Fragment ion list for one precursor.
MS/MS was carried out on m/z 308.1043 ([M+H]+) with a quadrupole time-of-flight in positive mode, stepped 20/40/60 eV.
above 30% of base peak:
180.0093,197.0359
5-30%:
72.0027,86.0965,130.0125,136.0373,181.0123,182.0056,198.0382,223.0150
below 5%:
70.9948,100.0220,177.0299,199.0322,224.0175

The [M+H]+ assignment implies a neutral mass of 308.1043 - 1.0073 = 307.0970 Da.
Mass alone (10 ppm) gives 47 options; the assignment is C12H16F3N3OS, error +1.3 ppm, RDBE 5.
Peak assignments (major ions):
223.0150 C7H6F3N2OS+, loss of C5H11N
197.0359 C6H8F3N2S+, loss of C6H9NO
180.0093 C6H5F3NS+, loss of C6H12N2O
86.0965 C5H12N+, loss of C7H5F3N2OS
Fragment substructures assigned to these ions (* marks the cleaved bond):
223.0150 *C(=O)NC(c1nc(C)cs1)C(F)(F)F
197.0359 *NC(c1nc(C)cs1)C(F)(F)F
180.0093 *C(c1nc(C)cs1)C(F)(F)F
86.0965 *NC1(CC)CC1
Name: 3-(1-ethylcyclopropyl)-1-[2,2,2-trifluoro-1-(4-methyl-1,3-thiazol-2-yl)ethyl]urea; Formula: C12H16F3N3OS; SMILES: CCC1(NC(=O)NC(c2nc(C)cs2)C(F)(F)F)CC1
